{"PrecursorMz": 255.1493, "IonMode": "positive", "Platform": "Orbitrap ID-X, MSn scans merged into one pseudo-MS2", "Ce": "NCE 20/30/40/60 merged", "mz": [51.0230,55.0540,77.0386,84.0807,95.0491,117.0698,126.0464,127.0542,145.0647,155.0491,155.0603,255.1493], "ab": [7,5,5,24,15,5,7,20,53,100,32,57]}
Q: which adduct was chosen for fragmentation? [M+H]+
Mass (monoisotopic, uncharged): 254.1419
What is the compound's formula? C16H18N2O
Which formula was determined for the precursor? C16H19N2O+
Formula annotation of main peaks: 155.0491 C11H7O+; 127.0542 C10H7+; 126.0464 C10H6+; 95.0491 C6H7O+; 84.0807 C5H10N+; 77.0386 C6H5+; 55.0540 C4H7+; 51.0230 C4H3+
Can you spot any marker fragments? 84.0807 = tetrahydropyridinium (piperidine type), 77.0386 = phenyl
Substructures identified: amide, secondary amine, benzene ring, piperidine
Structure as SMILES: O=C(NC1CCNCC1)c1ccc2ccccc2c1
